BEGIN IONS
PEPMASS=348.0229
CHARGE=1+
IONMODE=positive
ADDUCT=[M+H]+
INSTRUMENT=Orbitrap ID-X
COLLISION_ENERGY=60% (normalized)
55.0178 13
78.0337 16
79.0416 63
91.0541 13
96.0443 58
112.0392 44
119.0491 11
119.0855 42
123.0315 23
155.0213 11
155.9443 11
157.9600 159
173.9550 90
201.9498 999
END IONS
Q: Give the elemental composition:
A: C16H14BrNO3
Q: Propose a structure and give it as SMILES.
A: c1cc(Br)cnc1C(=O)OC(C)C(=O)c1ccc(C)cc1
Q: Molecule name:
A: 1-(4-methylphenyl)-1-oxopropan-2-yl 5-bromopyridine-2-carboxylate
